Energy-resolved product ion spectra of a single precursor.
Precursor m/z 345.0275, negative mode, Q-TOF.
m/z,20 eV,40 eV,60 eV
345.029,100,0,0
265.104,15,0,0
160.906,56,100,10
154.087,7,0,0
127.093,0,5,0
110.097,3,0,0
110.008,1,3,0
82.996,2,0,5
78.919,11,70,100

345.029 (C13H18BrN2O2S-) is most intense at low collision energy but is overtaken by 78.919 (Br-) at high collision energy.
Adduct	[M-H]-
Fragments	265.104 C13H17N2O2S-; 160.906 C4H2BrS-; 78.919 Br-
Formula	C13H19BrN2O2S
Smiles	O=C(NCc1sccc1Br)N1CCCCC1CCO
Name	N-[(3-bromothiophen-2-yl)methyl]-2-(2-hydroxyethyl)piperidine-1-carboxamide
